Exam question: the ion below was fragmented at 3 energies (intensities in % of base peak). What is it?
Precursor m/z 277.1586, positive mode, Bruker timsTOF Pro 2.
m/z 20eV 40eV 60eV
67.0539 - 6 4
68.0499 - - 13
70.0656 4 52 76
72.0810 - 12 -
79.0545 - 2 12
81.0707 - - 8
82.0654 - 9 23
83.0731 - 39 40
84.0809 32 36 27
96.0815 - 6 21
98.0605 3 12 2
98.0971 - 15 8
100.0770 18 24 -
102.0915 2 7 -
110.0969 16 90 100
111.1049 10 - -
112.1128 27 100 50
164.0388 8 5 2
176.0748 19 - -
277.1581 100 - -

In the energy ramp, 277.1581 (C12H25N2O3S+) starts as the base peak and 110.0969 (C7H12N+) ends as it.
Ion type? [M+H]+. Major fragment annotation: 176.0748 C7H14NO2S+; 112.1128 C7H14N+; 111.1049 C7H13N+; 110.0969 C7H12N+; 100.0770 C5H10NO+; 98.0971 C6H12N+; 98.0605 C5H8NO+; 96.0815 C6H10N+. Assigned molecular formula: C12H24N2O3S. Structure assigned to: 1-[(2-methylmorpholin-4-yl)sulfonyl]azocane. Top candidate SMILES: CC1CN(S(=O)(=O)N2CCCCCCC2)CCO1.
